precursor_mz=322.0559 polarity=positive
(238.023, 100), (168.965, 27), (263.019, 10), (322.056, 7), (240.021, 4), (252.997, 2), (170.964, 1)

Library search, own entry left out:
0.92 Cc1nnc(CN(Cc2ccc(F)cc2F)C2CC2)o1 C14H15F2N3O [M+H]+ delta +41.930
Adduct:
[M+H]+
Give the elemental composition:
C14H16BrN3O
Functional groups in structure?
tertiary amine; benzene ring; aryl bromide
Assigned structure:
Cc1nnc(CN(Cc2cccc(Br)c2)C2CC2)o1
Which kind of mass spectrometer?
Bruker timsTOF Pro 2
Which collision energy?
20 eV
